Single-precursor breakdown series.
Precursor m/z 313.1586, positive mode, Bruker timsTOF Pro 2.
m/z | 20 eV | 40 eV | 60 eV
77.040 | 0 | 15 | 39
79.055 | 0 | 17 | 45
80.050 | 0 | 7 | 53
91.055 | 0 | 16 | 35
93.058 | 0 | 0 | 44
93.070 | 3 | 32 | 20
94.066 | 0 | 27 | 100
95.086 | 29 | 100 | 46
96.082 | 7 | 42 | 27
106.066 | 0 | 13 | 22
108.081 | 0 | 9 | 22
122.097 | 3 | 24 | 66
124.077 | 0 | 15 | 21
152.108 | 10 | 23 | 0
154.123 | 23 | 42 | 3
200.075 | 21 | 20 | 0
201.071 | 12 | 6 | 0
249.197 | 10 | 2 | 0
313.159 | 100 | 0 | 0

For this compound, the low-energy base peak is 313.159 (C15H25N2O3S+) and the high-energy base peak is 94.066 (C6H8N+).
{"adduct": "[M+H]+", "fragments": "201.071 C8H13N2O2S+, 200.075 C9H14NO2S+, 154.123 C9H16NO+, 152.108 C9H14NO+, 124.077 C7H10NO+, 122.097 C8H12N+, 108.081 C7H10N+, 106.066 C7H8N+", "formula": "C15H24N2O3S", "smiles": "CC(C)(CC#N)CS(=O)(=O)N1CC2(CCC2)C2COCC21", "name": "4-({hexahydrospiro[cyclobutane-1,3'-furo[3,4-b]pyrrol]-1'-yl}sulfonyl)-3,3-dimethylbutanenitrile"}
